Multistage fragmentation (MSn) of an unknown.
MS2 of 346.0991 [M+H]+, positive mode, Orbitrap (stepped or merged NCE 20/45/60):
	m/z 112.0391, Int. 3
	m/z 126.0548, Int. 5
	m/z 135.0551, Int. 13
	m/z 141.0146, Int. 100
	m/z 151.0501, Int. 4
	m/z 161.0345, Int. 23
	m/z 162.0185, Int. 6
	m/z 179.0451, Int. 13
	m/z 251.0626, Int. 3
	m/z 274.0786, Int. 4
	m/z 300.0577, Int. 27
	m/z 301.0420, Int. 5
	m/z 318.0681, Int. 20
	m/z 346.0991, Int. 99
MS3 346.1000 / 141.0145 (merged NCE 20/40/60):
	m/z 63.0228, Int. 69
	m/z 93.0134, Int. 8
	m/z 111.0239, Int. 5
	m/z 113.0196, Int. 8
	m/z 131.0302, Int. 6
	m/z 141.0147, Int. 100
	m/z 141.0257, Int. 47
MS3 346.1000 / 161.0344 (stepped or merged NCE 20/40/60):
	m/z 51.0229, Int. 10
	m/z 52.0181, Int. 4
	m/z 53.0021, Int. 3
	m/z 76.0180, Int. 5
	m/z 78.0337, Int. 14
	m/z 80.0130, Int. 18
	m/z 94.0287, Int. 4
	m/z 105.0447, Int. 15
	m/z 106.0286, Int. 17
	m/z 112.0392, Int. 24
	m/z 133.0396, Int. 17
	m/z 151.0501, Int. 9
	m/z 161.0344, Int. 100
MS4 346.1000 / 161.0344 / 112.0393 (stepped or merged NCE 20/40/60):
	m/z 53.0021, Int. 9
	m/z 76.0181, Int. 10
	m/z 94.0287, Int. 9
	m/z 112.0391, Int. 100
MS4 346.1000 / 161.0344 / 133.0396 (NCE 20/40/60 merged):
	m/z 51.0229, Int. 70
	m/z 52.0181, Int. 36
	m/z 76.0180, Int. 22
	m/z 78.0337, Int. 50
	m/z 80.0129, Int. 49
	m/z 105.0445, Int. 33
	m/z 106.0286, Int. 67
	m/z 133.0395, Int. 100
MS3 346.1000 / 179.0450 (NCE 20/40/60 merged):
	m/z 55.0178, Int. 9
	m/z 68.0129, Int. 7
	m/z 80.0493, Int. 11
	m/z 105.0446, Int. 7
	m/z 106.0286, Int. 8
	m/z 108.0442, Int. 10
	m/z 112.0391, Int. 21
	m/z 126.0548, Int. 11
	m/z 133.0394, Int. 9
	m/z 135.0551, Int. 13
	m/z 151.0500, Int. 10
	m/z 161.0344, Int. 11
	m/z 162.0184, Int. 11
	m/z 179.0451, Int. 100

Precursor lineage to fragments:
C17H14F2N3O3+, minus C10H11N3O2 gives C7H3F2O+
C17H14F2N3O3+, minus C9H9F2NO gives C8H5N2O2+, minus CO gives C7H5N2O+
1. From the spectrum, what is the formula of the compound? C17H13F2N3O3
2. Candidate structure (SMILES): CCOC(=O)c1cnn2ccc(NC(=O)c3c(F)cccc3F)cc12
